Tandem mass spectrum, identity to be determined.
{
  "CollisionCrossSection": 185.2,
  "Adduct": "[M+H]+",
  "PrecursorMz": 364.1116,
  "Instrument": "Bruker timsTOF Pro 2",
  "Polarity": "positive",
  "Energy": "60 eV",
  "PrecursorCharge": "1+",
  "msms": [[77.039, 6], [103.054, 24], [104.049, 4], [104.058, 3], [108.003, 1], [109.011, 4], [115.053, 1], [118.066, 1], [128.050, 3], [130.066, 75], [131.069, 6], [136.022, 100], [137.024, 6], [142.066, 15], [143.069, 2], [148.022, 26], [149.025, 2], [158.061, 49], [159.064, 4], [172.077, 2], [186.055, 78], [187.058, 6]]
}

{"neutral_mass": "363.1041", "precursor_ion": "C20H18N3O2S+", "fragments": "186.055 C11H8NO2+, 158.061 C10H8NO+, 148.022 C8H6NS+, 142.066 C10H8N+, 136.022 C7H6NS+, 130.066 C9H8N+, 77.039 C6H5+", "diagnostic_ions": "77.039 = phenyl", "formula": "C20H17N3O2S", "rdbe": "14", "groups": "amide, benzene ring, pyridine, thiazole", "smiles": "Cc1ccc2ncc(C(=O)N(C)Cc3nc4ccccc4s3)c(O)c2c1"}
